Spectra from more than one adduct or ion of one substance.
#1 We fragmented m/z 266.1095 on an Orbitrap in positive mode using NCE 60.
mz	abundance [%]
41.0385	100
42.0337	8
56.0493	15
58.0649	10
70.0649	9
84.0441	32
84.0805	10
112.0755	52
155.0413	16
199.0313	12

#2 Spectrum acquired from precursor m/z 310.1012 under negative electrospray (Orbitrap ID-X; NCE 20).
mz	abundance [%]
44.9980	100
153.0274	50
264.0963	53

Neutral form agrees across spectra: 265.1022 from 266.1095 as [M+H]+, 265.1030 from 310.1012 as [M+HCOO]-.
{"formula": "C13H13F2N3O", "fragments": "from the [M+HCOO]- precursor, 264.0963 C13H12F2N3O-; 153.0274 C7H3F2N2-", "smiles": "O=C(CCn1cnc2cc(F)c(F)cc21)NC1CC1"}
